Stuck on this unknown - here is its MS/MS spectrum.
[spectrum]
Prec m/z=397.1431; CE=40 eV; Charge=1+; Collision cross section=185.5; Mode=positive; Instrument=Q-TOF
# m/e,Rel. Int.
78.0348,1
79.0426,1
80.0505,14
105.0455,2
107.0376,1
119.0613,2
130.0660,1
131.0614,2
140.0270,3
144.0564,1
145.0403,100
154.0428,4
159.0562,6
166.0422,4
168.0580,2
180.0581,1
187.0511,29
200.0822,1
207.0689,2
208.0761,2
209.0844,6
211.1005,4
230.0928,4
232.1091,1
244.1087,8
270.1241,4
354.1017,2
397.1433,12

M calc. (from [M+H]+): 397.1431 - 1.0073 = 396.1358 Da
Of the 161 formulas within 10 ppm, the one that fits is C21H21ClN4O2 (+1.3 ppm, RDBE 13).
Assigned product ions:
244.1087 C13H14N3O2+, loss of C8H8ClN
230.0928 C12H12N3O2+, loss of C9H10ClN
209.0844 C11H14ClN2+, loss of C10H8N2O2
187.0511 C10H7N2O2+, loss of C11H15ClN2
166.0422 C9H9ClN+, loss of C12H13N3O2
145.0403 C8H5N2O+, loss of C13H17ClN2O
80.0505 C5H6N+, loss of C16H16ClN3O2
For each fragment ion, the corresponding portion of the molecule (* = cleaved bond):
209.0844 *N1CCCN(c2ccccc2Cl)CC1
187.0511 *C(=O)c1c(-c2ccncc2)noc1C
145.0403 *c1onc(-c2ccncc2)c1*
80.0505 *c1ccncc1
The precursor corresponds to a C21H21ClN4O2 species with structure C1CN(C(=O)c2c(-c3ccncc3)noc2C)CCCN1c1ccccc1Cl.
